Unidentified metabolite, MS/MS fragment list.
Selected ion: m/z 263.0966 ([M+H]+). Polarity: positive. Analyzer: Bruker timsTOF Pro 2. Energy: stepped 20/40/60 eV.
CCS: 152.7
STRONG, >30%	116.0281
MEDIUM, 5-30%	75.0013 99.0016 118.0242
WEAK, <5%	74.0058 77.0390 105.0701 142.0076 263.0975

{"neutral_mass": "262.0888", "precursor_ion": "C12H15N4OS+", "fragments": "142.0076 C4H4N3OS+; 116.0281 C3H6N3S+; 105.0701 C8H9+; 99.0016 C3H3N2S+", "formula": "C12H14N4OS", "rdbe": "8", "groups": "urea; benzene ring", "smiles": "Cc1nnc(NC(=O)NCCc2ccccc2)s1", "name": "3-(5-methyl-1,3,4-thiadiazol-2-yl)-1-(2-phenylethyl)urea"}
